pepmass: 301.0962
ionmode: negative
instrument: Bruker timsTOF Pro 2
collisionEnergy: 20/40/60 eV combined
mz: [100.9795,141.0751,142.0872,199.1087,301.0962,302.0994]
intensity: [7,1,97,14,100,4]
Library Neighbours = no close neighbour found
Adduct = [M-H]-
Formula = C13H19ClN2O4
Groups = amide, alcohol, tertiary amine, morpholine, furan, aryl chloride
Smiles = Clc1cc(C(=O)NCC2(CO)COCC(C)N2C)co1
